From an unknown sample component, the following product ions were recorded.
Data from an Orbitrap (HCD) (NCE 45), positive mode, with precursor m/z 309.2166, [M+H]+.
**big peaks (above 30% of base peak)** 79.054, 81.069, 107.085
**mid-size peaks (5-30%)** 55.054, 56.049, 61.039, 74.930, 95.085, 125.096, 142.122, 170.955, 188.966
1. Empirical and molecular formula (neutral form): C17H28N2O3
2. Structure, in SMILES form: O=C(NC1CC2(CCOCC2)C1)NC1CC2(CCOCC2)C1
